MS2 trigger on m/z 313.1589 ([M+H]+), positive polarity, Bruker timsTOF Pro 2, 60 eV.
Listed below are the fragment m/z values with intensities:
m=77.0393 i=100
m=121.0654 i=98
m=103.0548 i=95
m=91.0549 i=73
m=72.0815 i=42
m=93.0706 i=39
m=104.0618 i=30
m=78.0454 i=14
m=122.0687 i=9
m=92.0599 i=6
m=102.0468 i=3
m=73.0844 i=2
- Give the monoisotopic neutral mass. 312.1508
- Which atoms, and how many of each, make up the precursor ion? C15H25N2O3S+
- Label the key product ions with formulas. 121.0654 C8H9O+; 103.0548 C8H7+; 91.0549 C7H7+; 77.0393 C6H5+; 72.0815 C4H10N+
- Deduce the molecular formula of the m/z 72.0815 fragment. C4H10N+
- The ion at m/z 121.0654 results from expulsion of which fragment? C7H16N2O2S
- Anything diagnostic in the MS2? 91.0549 = benzyl/tropylium; 77.0393 = phenyl
- Deduce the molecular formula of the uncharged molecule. C15H24N2O3S
- Rings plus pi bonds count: 5
- Groups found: amide; primary amine; benzene ring
- What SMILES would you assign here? N(C)(C(=O)C(N)CCC)C(C)c1ccc(S(C)(=O)=O)cc1
